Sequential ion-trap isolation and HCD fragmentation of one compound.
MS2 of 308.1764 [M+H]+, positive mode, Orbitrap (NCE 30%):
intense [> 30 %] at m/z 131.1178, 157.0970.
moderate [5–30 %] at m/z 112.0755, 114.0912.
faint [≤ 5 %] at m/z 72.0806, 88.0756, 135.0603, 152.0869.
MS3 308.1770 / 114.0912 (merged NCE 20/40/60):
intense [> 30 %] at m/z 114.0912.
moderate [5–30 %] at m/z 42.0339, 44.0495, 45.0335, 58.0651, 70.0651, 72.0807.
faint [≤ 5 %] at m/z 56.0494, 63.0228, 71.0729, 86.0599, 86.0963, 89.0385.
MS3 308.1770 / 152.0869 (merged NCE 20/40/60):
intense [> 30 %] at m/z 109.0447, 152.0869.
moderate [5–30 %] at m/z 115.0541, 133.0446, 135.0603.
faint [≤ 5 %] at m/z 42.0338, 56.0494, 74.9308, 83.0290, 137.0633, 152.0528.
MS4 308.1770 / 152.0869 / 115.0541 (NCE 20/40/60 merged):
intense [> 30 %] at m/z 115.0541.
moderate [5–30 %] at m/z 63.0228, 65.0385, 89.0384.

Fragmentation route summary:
C16H23FN3O2+, minus C10H11FN2O gives C6H12NO+
C16H23FN3O2+, minus C7H12N2O2 gives C9H11FN+, minus FH4N gives C9H7+
Question: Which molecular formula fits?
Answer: C16H22FN3O2
Question: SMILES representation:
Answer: CN1CCOC(CNC(=O)NC2CC2c2cccc(F)c2)C1
